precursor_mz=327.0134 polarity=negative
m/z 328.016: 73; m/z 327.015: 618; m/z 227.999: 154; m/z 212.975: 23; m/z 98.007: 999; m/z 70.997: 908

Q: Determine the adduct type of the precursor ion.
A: [M-H]-
Q: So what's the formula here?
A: C14H14Cl2N2OS
Q: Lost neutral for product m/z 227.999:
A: C4H5NS
Q: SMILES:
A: Cc1ncsc1C(=O)NC(C)(C)c1ccc(Cl)c(Cl)c1
Q: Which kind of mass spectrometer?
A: Bruker timsTOF Pro 2
Q: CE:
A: stepped 20/40/60 eV
Q: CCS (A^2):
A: 174.5
